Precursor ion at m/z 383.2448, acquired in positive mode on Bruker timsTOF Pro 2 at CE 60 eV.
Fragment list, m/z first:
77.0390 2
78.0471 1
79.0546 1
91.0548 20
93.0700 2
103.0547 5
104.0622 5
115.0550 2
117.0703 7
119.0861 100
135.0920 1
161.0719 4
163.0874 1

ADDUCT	[M+H]+
PRECURSOR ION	C22H31N4O2+
FORMULA	C22H30N4O2
GROUPS	amide; secondary amine; benzene ring; morpholine; pyrazole
NAME	[(2,4-dimethylphenyl)methyl]({[3-(morpholine-4-carbonyl)-4H,5H,6H,7H-pyrazolo[1,5-a]pyridin-5-yl]methyl})amine
SMILES	c1(C)cc(C)ccc1CNCC1CCn2ncc(C(=O)N3CCOCC3)c2C1
